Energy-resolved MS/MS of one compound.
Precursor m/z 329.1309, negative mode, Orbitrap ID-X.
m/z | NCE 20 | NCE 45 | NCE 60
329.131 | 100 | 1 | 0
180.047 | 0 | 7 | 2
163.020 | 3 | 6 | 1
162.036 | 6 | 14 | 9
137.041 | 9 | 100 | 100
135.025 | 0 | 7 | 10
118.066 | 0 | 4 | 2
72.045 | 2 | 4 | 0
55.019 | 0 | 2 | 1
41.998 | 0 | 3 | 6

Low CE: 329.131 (C18H18FN2O3-) most intense. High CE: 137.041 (C8H6FO-) most intense.
ADDUCT	[M-H]-
FORMULA	C18H19FN2O3
SMILES	O=C(NCC(CO)Cc1cccnc1)C1Cc2cc(F)ccc2O1
